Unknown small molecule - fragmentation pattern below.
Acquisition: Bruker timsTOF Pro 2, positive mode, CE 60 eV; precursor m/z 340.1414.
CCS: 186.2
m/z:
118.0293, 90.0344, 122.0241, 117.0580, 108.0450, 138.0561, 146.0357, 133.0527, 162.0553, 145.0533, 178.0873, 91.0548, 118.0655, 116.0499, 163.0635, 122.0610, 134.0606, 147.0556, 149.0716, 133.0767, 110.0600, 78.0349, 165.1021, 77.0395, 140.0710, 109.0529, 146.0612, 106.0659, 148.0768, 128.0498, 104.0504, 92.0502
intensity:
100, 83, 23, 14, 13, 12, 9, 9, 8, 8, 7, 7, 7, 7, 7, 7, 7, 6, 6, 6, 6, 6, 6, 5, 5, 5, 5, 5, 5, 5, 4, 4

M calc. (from [M+H]+): 340.1414 - 1.0073 = 339.1341 Da
Within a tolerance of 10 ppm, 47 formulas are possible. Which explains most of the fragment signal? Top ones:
C14H18FN5O4 -0.5 ppm, 100%
C15H22N3O4P -2.0 ppm, 100%
C16H22ClN3O3 -2.5 ppm, 100%
C17H17N5O3 +2.9 ppm, 100%
C12H18ClN9O +5.4 ppm, 100%
Tie-break: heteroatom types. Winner C17H17N5O3 (+2.9 ppm, RDBE 12); runner-up C14H18FN5O4 needs more element kinds.
Annotated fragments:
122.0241 C6H4NO2+, loss of C11H14N4O
118.0293 C7H4NO+, loss of C10H14N4O2
117.0580 C8H7N+, loss of C9H11N4O3
108.0450 C6H6NO+, loss of C11H12N4O2
90.0344 C6H4N+, loss of C11H14N4O3
Portions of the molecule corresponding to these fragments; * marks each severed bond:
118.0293 *C(*)c1ccc(OC)nc1
108.0450 *c1ccc(OC)nc1
Structure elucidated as COc1ccc(C2OCCC2NC(=O)c2ccc3[nH]nnc3c2)cn1; its formula is C17H17N5O3.
